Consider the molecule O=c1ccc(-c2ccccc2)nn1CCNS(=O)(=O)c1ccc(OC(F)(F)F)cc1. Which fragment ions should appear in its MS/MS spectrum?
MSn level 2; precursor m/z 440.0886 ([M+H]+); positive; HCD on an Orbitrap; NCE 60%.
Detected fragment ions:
- Large (above 30% of base peak): 199.086
- Medium (5-30%): 173.071	208.988	189.027	171.092	198.102	130.065	158.060	154.065	184.063
- Small (below 5%): 144.081	123.035	80.013	224.983	96.044	196.087	180.993	172.076	119.073	156.068
